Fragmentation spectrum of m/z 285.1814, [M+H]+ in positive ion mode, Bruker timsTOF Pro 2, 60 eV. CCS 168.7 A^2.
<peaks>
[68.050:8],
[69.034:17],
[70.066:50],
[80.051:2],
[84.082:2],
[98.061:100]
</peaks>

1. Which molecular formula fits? C14H24N2O4
2. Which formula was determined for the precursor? C14H25N2O4+
3. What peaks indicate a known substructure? 70.066 = pyrrolinium (proline/pyrrolidine immonium)
4. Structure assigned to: 1-{2-[6-(methoxymethyl)-2,2-dimethylmorpholin-4-yl]-2-oxoethyl}pyrrolidin-2-one
5. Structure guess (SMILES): COCC1CN(C(=O)CN2CCCC2=O)CC(C)(C)O1
